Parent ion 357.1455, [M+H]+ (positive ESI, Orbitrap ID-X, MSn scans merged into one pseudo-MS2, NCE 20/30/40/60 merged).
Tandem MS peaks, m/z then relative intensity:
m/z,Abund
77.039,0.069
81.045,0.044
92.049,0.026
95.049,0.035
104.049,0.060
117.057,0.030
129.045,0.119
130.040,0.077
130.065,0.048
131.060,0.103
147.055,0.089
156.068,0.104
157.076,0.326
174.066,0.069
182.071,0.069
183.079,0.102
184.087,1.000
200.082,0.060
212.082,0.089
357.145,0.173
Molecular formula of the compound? C20H16N6O. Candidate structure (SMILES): O=c1ccc(-c2ccncc2)nn1C1CN(c2cnc3ccccc3n2)C1.
